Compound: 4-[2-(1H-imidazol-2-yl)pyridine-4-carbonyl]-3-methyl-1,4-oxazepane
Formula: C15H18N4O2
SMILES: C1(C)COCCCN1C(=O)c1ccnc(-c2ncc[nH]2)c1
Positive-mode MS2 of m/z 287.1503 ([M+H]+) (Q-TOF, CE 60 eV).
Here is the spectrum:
<pre>
90.0343 [2]
92.0500 [5]
103.0296 [3]
117.0455 [100]
119.0604 [6]
144.0564 [84]
145.0640 [48]
156.0567 [2]
159.0800 [3]
201.0774 [2]
</pre>
CCS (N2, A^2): 172.4
